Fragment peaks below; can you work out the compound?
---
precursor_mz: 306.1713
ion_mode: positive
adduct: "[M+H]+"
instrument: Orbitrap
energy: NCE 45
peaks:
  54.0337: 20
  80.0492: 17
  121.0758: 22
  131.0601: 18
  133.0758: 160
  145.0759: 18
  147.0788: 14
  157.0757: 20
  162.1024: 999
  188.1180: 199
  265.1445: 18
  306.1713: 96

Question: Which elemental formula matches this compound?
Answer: C18H19N5
Question: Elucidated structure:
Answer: Cc1cc(N2CC(n3cnc4ccccc43)C2)nc(C2CC2)n1
